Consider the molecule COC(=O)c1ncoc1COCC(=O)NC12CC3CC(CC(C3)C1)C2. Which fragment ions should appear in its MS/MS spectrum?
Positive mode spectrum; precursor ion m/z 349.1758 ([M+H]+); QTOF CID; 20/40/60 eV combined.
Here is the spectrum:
77.0393  2% / 79.0550  4% (C6H7+) / 93.0705  7% (C7H9+) / 107.0861  5% (C8H11+) / 110.0242  6% (C5H4NO2+) / 135.1174  100% (C10H15+) / 140.0347  9% (C6H6NO3+) / 349.1767  5% (C18H25N2O5+)
Collision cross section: 186.3
